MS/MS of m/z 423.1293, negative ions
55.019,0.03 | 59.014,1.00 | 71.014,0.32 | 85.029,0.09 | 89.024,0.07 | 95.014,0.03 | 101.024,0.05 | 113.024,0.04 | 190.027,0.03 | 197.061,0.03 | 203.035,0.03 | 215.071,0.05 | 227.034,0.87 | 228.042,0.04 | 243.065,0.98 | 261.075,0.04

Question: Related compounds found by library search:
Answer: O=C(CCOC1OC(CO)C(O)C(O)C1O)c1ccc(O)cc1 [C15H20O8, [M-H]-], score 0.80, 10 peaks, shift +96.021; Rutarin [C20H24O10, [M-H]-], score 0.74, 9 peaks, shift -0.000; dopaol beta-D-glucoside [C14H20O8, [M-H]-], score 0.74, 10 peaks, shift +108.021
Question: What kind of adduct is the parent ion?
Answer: [M-H]-
Question: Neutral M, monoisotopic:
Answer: 424.1369
Question: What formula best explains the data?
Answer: C20H24O10
Question: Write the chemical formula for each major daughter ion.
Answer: 243.065 C14H11O4-, 227.034 C13H7O4-, 215.071 C13H11O3-, 101.024 C4H5O3-, 89.024 C3H5O3-, 85.029 C4H5O2-, 71.014 C3H3O2-, 59.014 C2H3O2-
Question: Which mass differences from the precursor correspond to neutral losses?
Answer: C6H12O6 (a hexose) to 243.065
Question: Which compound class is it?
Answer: Phenylpropanoids and polyketides > Coumarins and derivatives > Furanocoumarins
Question: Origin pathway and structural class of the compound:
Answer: Shikimates and Phenylpropanoids > Coumarins > Furocoumarins
Question: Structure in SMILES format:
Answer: CC(C)(OC1OC(CO)C(O)C(O)C1O)C1Cc2cc3ccc(=O)oc3c(O)c2O1
Question: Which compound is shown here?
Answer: Isorutarin
Question: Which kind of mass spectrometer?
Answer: Orbitrap ID-X
Question: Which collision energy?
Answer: NCE 60%
